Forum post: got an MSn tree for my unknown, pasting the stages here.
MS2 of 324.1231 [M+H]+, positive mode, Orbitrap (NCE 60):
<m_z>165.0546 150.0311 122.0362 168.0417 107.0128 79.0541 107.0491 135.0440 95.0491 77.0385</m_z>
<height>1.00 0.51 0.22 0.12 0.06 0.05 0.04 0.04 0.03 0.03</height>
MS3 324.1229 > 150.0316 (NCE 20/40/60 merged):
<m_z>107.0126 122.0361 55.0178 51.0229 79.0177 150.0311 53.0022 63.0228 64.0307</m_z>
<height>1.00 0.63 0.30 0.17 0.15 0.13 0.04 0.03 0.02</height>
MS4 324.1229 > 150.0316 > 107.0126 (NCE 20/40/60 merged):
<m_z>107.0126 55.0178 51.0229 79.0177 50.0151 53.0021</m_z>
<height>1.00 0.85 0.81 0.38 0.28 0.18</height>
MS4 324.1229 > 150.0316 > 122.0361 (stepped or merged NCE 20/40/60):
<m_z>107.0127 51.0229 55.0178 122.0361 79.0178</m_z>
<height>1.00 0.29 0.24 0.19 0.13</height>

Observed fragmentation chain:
C19H18NO4+ -(C11H12NO)-> C8H6O3+ -(C2H3O)-> C6H3O2+
C19H18NO4+ -(C11H12NO)-> C8H6O3+ -(CO)-> C7H6O2+
Formula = C19H17NO4
Smiles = Cc1ccc2cccc(OC(=O)c3c(OC)cccc3OC)c2n1
Name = GNF-Pf-1456
